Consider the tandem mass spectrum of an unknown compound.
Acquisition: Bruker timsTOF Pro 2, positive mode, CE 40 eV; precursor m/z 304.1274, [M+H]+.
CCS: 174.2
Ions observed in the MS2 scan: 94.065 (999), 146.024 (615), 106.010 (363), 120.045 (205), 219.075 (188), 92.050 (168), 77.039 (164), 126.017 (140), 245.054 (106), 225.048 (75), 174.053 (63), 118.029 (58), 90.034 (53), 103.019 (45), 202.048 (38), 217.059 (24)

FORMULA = C13H16F3N3O2
SMILES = c1c(NC(=O)NC(C)C)cccc1C(=O)NCC(F)(F)F
